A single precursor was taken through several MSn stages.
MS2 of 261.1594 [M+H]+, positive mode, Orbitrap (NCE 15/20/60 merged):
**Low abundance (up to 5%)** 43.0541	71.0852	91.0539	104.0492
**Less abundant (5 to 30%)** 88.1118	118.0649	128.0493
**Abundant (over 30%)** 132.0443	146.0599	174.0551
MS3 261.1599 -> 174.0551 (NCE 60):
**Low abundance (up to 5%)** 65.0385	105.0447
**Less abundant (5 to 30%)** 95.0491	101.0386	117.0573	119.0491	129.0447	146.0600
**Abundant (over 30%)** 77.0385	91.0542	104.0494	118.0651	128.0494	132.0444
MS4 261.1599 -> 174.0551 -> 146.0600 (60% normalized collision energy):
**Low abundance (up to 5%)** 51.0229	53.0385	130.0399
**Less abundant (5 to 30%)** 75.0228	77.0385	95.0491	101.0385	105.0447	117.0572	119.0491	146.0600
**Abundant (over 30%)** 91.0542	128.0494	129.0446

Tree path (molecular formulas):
C15H21N2O2+ -(C5H13N)-> C10H8NO2+ -(CO)-> C9H8NO+
- Which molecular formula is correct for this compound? C15H20N2O2
- How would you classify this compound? Indoles and derivatives / Indolyl carboxylic acids and derivatives
- What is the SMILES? CC(C)CCNC(C(=O)O)c1c[nH]c2ccccc12
